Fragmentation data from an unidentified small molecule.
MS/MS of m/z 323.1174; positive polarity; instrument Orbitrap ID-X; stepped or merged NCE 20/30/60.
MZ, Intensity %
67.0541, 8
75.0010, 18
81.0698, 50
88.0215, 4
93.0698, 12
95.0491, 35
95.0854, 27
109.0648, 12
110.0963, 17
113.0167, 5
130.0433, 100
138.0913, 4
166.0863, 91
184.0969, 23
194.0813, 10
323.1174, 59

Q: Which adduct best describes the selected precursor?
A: [M+H]+
Q: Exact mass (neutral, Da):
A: 322.1100
Q: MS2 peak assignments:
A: 166.0863 C9H12NO2+; 130.0433 C4H8N3S+; 95.0854 C7H11+; 95.0491 C6H7O+; 81.0698 C6H9+
Q: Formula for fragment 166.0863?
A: C9H12NO2+
Q: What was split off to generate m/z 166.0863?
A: C5H7N3OS
Q: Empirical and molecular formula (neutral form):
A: C14H18N4O3S
Q: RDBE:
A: 8
Q: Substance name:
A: 2-(1,3-dioxo-octahydro-1H-isoindol-2-yl)-N-(5-ethyl-1,3,4-thiadiazol-2-yl)acetamide
Q: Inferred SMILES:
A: CCc1nnc(NC(=O)CN2C(=O)C3CCCCC3C2=O)s1
